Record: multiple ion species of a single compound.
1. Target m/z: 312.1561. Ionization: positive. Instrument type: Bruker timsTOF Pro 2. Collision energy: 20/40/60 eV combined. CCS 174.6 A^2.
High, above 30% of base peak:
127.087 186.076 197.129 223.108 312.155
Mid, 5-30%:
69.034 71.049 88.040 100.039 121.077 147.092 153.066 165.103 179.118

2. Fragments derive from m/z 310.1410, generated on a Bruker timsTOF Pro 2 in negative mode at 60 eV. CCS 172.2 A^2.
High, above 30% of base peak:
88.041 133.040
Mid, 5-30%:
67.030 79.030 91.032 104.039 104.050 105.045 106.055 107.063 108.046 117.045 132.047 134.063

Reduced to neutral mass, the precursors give 311.1488 from 312.1561 as [M+H]+, 311.1483 from 310.1410 as [M-H]-.
- Anyone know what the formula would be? C14H21N3O5
- What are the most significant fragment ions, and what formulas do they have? from the [M+H]+ precursor, 223.108 C11H15N2O3+; 197.129 C10H17N2O2+; 186.076 C8H12NO4+; 179.118 C10H15N2O+; 127.087 C6H11N2O+
- Any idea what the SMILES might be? COCCn1cc(C2OCCC2C(=O)NC(C)C(=O)O)cn1
